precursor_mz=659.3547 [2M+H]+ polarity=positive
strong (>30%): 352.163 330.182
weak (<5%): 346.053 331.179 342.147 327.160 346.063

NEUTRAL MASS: 329.1739
FORMULA: C18H23N3O3
FRAGMENTS: 330.182 C18H24N3O3+
INSTRUMENT: Bruker timsTOF Pro 2
COLLISION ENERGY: 20 eV
CCS: 253.4
